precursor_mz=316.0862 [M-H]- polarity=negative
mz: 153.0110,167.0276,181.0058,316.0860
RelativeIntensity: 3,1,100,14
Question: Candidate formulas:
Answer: C16H16ClN3O2 (+1.2 ppm), C8H20ClN5O4S (+3.2 ppm), C14H21ClNO3P (-4.0 ppm), C9H15N7O4S (+9.0 ppm); 55 CHNOPSFCl formulas within 10 ppm
Question: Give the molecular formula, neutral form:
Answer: C16H16ClN3O2
Question: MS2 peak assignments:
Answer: 181.0058 C9H6ClO2-, 153.0110 C8H6ClO-
Question: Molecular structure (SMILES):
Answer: CCc1ncc(NC(=O)C2COc3ccc(Cl)cc3C2)cn1
Question: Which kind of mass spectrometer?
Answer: Bruker timsTOF Pro 2
Question: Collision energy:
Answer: 20 eV
Question: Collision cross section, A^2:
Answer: 178.7
